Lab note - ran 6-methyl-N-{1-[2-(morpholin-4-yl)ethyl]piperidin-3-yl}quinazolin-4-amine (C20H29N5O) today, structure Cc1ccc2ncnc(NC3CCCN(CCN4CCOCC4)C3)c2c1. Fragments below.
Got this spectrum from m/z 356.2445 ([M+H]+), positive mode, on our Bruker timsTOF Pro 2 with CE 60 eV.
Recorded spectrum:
mz, norm. int.
70.0654, 11
84.0809, 9
114.0914, 100
143.0606, 5
184.0866, 16
196.0871, 3
224.1185, 4
226.1344, 21
Ion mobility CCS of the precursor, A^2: 185.3
